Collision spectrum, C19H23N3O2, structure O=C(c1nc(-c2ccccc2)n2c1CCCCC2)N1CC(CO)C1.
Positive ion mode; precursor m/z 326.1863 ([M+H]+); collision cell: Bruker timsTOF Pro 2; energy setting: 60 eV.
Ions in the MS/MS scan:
79.055(8.5)
80.051(11.3)
81.071(16.3)
91.055(18.3)
93.058(18.2)
94.066(19.7)
96.081(9.7)
104.050(49.0)
108.081(19.5)
130.066(10.8)
155.062(13.9)
157.077(22.3)
183.092(14.3)
185.071(25.8)
195.092(49.6)
197.071(11.4)
197.108(25.0)
209.108(21.0)
211.123(18.3)
239.118(100.0)
